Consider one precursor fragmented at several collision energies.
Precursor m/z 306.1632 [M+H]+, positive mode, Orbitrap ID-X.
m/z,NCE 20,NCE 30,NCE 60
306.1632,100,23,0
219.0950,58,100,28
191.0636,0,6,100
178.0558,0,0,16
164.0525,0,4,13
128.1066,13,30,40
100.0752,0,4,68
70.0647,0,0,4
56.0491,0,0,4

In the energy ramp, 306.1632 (C16H24N3OS+) starts as the base peak and 191.0636 (C10H11N2S+) ends as it.
{"formula": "C16H23N3OS", "smiles": "Cc1ccc2sc(NCCCN3CCOCC3)nc2c1C"}
